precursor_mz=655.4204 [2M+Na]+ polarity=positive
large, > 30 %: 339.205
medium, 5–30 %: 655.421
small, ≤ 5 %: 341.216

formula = C19H28N2O2
instrument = Bruker timsTOF Pro 2
collision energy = 20 eV
ccs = 250.7
